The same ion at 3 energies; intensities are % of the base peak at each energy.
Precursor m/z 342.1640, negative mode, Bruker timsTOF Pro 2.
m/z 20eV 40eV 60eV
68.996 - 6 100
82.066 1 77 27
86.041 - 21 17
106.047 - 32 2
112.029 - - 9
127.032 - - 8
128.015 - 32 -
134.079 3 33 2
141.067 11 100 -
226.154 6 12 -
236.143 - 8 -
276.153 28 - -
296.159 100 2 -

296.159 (C12H21F3N3O2-) dominates at low energy and 68.996 (CF3-) at high energy.
{"adduct": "[M+HCOO]-", "fragments": "296.159 C12H21F3N3O2-, 276.153 C12H20F2N3O2-, 226.154 C9H19F3N3-, 141.067 C6H9N2O2-, 134.079 C6H10F2N-, 106.047 C4H6F2N-, 82.066 C5H8N-, 68.996 CF3-", "formula": "C12H22F3N3O2", "smiles": "CCC(C)C(NC(=O)NC(C)C(=O)N(C)C)C(F)(F)F"}
